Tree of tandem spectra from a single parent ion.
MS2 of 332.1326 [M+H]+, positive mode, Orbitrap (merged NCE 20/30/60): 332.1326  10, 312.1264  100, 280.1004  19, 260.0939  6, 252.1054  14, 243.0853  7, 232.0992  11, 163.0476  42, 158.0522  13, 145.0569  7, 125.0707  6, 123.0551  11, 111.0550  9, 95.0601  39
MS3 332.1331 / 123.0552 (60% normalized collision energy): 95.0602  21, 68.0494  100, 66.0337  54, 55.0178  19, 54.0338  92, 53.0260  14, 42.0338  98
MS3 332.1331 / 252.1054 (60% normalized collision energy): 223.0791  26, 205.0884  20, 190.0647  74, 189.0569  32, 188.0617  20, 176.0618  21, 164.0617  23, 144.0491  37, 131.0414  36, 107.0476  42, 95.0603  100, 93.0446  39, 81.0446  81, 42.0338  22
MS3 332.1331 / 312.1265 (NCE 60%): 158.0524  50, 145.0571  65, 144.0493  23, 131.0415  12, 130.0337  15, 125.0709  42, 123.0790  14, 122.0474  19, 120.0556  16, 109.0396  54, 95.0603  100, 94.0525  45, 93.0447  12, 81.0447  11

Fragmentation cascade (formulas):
C13H17F3N5O2+, minus C7H10F3N3O gives C6H7N2O+
C13H17F3N5O2+, minus C2H5FO2 gives C11H12F2N5+
C13H17F3N5O2+, minus FH gives C13H16F2N5O2+
1. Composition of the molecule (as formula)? C13H16F3N5O2
2. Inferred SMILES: COC(C(=O)NCc1cc(C(F)(F)F)nn1C)c1cnn(C)c1
